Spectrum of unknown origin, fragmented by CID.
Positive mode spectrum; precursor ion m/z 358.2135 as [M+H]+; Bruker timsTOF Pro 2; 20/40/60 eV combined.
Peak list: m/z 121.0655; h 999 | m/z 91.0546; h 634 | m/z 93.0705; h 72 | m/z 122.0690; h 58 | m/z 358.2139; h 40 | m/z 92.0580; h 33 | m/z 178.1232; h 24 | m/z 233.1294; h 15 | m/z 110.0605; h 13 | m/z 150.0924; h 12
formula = C20H27N3O3
smiles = CCc1noc(CC)c1CNC(=O)N(Cc1ccccc1OC)C1CC1
